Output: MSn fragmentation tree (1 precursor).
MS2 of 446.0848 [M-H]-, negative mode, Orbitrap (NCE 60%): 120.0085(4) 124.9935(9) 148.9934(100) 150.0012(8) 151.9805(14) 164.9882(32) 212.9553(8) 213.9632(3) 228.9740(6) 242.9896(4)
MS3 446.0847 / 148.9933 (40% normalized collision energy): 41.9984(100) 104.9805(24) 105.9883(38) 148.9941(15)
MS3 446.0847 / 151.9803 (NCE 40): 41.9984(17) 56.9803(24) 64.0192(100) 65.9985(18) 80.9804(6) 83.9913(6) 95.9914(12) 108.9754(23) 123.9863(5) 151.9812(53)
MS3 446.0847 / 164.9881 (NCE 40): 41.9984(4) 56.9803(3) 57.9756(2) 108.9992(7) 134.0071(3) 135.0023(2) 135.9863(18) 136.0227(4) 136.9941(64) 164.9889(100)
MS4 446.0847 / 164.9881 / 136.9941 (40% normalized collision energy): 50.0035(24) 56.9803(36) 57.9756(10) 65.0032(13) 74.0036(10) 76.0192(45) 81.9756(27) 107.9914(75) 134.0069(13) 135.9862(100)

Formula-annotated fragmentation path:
C20H20N3O5S2-, minus C13H17N2O4S gives C7H3NOS-
- What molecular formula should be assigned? C20H21N3O5S2
- Putative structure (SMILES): COc1cccc(NC(=O)C2CCN(S(=O)(=O)c3ccc4[nH]c(=O)sc4c3)CC2)c1
- Putative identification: N-(3-methoxyphenyl)-1-[(2-oxo-2,3-dihydro-1,3-benzothiazol-6-yl)sulfonyl]piperidine-4-carboxamide
